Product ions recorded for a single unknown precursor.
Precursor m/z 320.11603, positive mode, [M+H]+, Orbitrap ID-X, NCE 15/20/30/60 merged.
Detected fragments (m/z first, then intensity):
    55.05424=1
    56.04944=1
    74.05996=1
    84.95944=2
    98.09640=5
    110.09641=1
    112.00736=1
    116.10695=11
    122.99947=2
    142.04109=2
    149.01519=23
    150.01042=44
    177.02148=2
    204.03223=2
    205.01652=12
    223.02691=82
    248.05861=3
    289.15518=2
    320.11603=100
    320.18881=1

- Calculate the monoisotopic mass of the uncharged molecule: 319.1088
- Interpreted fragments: 205.01652 C10H6ClN2O+, 116.10695 C6H14NO+, 98.09640 C6H12N+
- Fragment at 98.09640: C6H12N+
- Predicted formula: C16H18ClN3O2
- Anyone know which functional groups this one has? amide, benzene ring, pyrazole, aryl chloride
- Propose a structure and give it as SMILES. CC1COCCN(C(=O)c2cc(-c3ccccc3Cl)n[nH]2)C1
